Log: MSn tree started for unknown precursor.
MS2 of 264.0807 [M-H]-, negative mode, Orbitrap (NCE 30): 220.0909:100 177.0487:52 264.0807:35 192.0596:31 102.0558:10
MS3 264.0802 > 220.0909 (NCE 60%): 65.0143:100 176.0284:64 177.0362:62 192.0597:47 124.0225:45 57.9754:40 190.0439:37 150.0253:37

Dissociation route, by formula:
C12H14N3O2S- -(CO2)-> C11H14N3S-
Question: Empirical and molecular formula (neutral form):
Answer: C12H15N3O2S
Question: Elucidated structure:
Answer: Cc1nc(NC(C)C(=O)O)c2c(C)c(C)sc2n1
